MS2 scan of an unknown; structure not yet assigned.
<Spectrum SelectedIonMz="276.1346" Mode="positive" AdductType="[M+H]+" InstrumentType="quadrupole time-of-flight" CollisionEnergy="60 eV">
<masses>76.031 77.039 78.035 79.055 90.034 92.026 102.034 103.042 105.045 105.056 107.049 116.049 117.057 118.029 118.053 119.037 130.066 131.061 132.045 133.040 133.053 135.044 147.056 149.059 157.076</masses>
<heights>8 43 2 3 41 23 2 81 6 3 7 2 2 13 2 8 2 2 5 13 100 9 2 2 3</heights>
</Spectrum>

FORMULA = C14H17N3O3
SMILES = COc1ccc(-c2nnc(N3CC(C)(OC)C3)o2)cc1
